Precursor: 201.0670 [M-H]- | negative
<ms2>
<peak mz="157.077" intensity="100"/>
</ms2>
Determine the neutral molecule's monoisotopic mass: 202.0742. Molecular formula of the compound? C11H10N2O2. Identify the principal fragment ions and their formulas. 157.077 C10H9N2-. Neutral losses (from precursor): CO2 (carbon dioxide) to 157.077. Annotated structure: Cc1nnc2ccc(C(=O)O)cc2c1C. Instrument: Orbitrap ID-X. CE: 30% (normalized).
